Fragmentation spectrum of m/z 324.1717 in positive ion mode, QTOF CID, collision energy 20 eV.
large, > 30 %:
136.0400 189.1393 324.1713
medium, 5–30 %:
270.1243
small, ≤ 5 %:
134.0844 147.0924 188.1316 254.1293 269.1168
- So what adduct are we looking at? [M+H]+
- Which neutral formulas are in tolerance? C16H22FN3O3 (-0.3 ppm), C10H23FN7O2P (+2.9 ppm), C19H21N3O2 (+3.2 ppm), C11H25N5O4S (+5.3 ppm), C14H27FNO4P (-5.4 ppm); 27 CHNOPSFCl formulas within 10 ppm
- Suggest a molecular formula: C19H21N3O2
- Annotate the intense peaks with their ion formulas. 270.1243 C15H16N3O2+, 254.1293 C15H16N3O+, 189.1393 C12H17N2+, 188.1316 C12H16N2+, 136.0400 C7H6NO2+
- Tentative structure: Cc1ccc(C(=O)N2CCN(CC3CC3)c3ccccc32)c(=O)[nH]1
- What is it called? 3-[4-(cyclopropylmethyl)-1,2,3,4-tetrahydroquinoxaline-1-carbonyl]-6-methyl-1,2-dihydropyridin-2-one
